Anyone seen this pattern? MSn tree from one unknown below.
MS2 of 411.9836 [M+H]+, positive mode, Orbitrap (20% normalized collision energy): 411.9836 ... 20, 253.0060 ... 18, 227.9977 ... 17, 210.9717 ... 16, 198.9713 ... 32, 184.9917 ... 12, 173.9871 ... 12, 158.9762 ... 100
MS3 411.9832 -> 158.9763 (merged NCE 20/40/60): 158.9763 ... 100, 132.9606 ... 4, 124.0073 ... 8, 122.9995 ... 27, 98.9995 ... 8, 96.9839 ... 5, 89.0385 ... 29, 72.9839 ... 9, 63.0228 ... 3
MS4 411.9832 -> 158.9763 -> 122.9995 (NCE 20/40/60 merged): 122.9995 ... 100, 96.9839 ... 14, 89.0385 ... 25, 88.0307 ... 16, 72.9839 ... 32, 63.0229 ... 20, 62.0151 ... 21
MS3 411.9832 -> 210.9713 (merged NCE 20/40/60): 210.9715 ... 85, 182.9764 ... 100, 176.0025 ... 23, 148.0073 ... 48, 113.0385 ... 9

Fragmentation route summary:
C19H14Cl4NO+ -(C9H9Cl2N)-> C10H5Cl2O+
- what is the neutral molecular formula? C19H13Cl4NO
- SMILES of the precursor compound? O=C1C(=Cc2ccc(Cl)c(Cl)c2)CNCC1=Cc1ccc(Cl)c(Cl)c1
